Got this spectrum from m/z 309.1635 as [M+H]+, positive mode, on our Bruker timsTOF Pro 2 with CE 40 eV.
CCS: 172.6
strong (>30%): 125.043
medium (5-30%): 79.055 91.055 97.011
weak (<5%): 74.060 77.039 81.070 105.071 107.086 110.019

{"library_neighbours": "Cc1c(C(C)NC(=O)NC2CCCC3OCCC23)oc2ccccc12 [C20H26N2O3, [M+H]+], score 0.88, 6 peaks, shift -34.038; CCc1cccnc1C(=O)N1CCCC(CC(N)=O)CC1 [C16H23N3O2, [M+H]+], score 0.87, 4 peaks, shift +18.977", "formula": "C16H24N2O2S", "smiles": "Cc1ccc(C(C)NC(=O)NC2CCOC(C3CC3)C2)s1", "name": "1-(2-cyclopropyloxan-4-yl)-3-[1-(5-methylthiophen-2-yl)ethyl]urea"}
